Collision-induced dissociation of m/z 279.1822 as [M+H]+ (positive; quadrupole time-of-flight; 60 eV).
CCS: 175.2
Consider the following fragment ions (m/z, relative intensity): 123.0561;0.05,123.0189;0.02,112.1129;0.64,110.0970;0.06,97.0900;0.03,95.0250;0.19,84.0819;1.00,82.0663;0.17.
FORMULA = C14H22N4O2
SMILES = C(C)N1CCCC(NC(=O)c2cnc(OCC)cn2)C1
